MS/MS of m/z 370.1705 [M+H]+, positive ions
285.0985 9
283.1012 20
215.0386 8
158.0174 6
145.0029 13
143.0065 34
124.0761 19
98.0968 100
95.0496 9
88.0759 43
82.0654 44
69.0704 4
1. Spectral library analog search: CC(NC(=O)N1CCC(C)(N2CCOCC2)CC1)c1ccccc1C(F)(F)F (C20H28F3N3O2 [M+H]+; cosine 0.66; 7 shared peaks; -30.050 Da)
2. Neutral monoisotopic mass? 369.1619
3. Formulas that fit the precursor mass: C18H25ClFN3O2 (+3.5 ppm), C13H26Cl2FN7 (+5.8 ppm), C14H23F4N5S (+5.9 ppm), C16H29F2NO2S2 (+6.6 ppm); 63 CHNOPSFCl formulas within 10 ppm
4. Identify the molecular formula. C18H25ClFN3O2
5. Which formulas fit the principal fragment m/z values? 98.0968 C6H12N+; 88.0759 C4H10NO+; 82.0654 C5H8N+
6. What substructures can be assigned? tertiary amine; urea; benzene ring; piperidine; morpholine; aryl fluoride; aryl chloride
7. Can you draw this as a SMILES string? CC1(N2CCOCC2)CCN(C(=O)NCc2ccc(Cl)cc2F)CC1
8. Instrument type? Bruker timsTOF Pro 2
9. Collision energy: 40 eV
10. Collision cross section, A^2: 178.3
